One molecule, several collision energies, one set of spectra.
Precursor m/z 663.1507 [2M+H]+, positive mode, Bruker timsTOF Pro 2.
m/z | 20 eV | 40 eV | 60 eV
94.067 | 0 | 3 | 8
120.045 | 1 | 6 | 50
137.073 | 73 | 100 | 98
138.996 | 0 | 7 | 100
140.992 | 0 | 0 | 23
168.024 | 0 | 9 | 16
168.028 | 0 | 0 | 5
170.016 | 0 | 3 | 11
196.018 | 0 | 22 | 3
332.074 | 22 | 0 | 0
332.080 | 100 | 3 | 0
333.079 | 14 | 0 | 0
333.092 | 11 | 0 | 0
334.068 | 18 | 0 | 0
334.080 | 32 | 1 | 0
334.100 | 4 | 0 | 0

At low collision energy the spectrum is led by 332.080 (C16H15ClN3O3+); at high energy, 138.996 (C7H4ClO+) takes over.
Fragments	332.080 C16H15ClN3O3+; 138.996 C7H4ClO+; 120.045 C7H6NO+
Formula	C16H14ClN3O3
Smiles	NC(=O)c1ccc(NC(=O)CNC(=O)c2cccc(Cl)c2)cc1
